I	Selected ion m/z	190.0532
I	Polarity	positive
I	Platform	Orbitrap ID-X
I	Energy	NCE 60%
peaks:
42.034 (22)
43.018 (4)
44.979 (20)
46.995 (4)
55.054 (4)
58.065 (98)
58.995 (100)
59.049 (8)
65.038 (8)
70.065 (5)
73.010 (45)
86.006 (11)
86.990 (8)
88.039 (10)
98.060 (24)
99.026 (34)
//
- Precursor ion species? [M+H]+
- Formula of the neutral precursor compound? C7H11NO3S
- Predicted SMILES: CC1(C)SCC(C(=O)O)NC1=O
